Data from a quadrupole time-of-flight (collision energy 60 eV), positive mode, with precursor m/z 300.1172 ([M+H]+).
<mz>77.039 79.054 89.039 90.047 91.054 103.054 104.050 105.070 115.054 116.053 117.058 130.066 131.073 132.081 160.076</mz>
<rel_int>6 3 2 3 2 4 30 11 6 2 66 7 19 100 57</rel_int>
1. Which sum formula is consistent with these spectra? C16H17N3OS
2. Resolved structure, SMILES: O=C(Nc1nc(C2CC2)cs1)c1ccc2c(c1)CCCN2
3. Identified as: N-(4-cyclopropyl-1,3-thiazol-2-yl)-1,2,3,4-tetrahydroquinoline-6-carboxamide
